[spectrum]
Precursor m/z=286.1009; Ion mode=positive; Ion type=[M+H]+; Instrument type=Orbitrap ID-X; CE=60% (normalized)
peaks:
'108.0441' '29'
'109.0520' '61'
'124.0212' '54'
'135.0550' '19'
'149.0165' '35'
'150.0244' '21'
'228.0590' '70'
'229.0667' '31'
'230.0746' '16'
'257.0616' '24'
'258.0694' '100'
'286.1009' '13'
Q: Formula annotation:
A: C15H15N3OS
Q: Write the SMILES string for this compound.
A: CCOc1ccc(Nc2ncnc3sc(C)cc23)cc1
